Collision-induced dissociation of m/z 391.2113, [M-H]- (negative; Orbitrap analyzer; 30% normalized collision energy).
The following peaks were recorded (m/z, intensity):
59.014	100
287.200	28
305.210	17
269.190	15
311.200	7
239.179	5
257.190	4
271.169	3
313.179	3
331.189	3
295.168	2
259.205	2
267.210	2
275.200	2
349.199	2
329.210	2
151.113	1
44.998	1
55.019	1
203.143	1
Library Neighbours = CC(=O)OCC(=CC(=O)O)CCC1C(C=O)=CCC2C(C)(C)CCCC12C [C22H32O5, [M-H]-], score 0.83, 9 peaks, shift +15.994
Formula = C22H32O6
Diagnostic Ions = 59.014 = acetate or sugar cross-ring ion
Np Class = Terpenoids; Diterpenoids; Labdane diterpenoids
Smiles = CC(=O)OCC(=CC(=O)O)CCC1C(C=O)=CC(O)C2C(C)(C)CCCC12C
Reported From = Acritopappus confertus
